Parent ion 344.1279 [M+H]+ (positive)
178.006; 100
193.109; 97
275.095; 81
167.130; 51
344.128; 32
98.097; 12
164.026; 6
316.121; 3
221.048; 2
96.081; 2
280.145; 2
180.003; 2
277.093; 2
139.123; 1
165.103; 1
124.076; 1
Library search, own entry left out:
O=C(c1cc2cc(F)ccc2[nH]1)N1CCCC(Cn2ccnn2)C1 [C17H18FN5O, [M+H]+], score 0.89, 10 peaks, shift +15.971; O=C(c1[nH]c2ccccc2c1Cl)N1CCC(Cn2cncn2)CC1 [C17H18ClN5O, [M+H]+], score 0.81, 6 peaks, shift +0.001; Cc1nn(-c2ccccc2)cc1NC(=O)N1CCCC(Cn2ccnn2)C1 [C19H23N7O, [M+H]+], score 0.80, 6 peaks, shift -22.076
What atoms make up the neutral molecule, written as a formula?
C17H18ClN5O
Write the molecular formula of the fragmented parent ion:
C17H19ClN5O+
Single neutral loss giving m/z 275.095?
C2H3N3
Assigned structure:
O=C(c1[nH]c2ccccc2c1Cl)N1CCCC(Cn2ccnn2)C1
MS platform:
Bruker timsTOF Pro 2
Collision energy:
20 eV
CCS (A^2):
179.2
